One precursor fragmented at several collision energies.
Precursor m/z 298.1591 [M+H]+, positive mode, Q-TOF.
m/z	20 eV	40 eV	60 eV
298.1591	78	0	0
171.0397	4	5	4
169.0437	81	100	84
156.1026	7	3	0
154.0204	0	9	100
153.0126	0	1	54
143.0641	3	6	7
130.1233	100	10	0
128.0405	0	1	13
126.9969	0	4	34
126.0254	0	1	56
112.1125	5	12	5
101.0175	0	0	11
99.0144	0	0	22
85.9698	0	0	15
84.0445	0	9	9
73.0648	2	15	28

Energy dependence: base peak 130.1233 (C7H16NO+) at low CE -> 154.0204 (C6H6N2OS+) at high CE.
{"fragments": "169.0437 C7H9N2OS+; 154.0204 C6H6N2OS+; 153.0126 C6H5N2OS+; 130.1233 C7H16NO+; 128.0405 C5H8N2S+; 126.9969 C4H3N2OS+; 126.0254 C5H6N2S+; 112.1125 C7H14N+", "formula": "C14H23N3O2S", "smiles": "CC1CN(C(=O)Nc2ncc(C(C)C)s2)CC(C)(C)O1"}
